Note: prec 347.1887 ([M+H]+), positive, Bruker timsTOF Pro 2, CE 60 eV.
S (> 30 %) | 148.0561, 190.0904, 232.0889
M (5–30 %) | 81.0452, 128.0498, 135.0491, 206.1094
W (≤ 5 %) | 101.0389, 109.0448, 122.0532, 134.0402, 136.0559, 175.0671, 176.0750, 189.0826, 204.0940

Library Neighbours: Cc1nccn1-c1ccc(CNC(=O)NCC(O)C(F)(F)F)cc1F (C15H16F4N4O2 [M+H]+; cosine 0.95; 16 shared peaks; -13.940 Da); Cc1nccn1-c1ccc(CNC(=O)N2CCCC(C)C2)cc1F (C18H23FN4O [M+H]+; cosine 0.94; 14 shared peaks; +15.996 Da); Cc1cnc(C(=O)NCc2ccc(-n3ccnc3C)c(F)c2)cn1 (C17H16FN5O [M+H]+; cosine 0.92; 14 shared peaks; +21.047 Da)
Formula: C18H23FN4O2
Fragments: 232.0889 C12H11FN3O+; 206.1094 C11H13FN3+; 190.0904 C11H11FN2+; 176.0750 C10H9FN2+; 175.0671 C10H8FN2+; 136.0559 C8H7FN+; 135.0491 C8H6FN+; 81.0452 C4H5N2+
Diagnostic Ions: 109.0448 = fluorobenzyl
Rdbe: 9
Groups: urea, benzene ring, imidazole, aryl fluoride
Smiles: Cc1nccn1-c1ccc(CNC(=O)NC(C)C2CCCO2)cc1F
